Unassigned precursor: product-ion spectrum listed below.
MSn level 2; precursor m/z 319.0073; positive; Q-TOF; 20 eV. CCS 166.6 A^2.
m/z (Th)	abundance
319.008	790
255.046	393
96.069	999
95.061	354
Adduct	[M+H]+
Neutral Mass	317.9997
Precursor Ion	C12H13Cl2N2O2S+
Fragments	96.069 C5H8N2+; 95.061 C5H7N2+
Formula	C12H12Cl2N2O2S
Rdbe	7
Groups	benzene ring; pyrazole; aryl chloride
Smiles	Cn1nccc1CS(=O)(=O)Cc1c(Cl)cccc1Cl
